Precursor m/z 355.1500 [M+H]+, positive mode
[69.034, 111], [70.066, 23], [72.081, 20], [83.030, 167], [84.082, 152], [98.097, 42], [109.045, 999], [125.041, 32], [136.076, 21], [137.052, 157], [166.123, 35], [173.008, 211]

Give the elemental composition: C17H23FN2O3S. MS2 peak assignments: 173.008 C7H6FO2S+; 109.045 C7H6F+; 84.082 C5H10N+. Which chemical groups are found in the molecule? amide; sulfonamide; benzene ring; piperazine; aryl fluoride. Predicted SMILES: Cc1cccc(F)c1S(=O)(=O)N1CCN(C(=O)C2CC2)CC1(C)C. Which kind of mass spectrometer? Bruker timsTOF Pro 2. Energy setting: 60 eV. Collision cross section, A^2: 178.5.
